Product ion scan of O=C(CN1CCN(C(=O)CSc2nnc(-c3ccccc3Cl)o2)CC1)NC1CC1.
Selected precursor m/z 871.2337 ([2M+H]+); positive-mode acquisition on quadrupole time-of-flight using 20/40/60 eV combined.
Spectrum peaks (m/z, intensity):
+++, > 30 %: [436.1204]
++, 5–30 %: [184.1445; 99.0916]
+, ≤ 5 %: [193.0161]
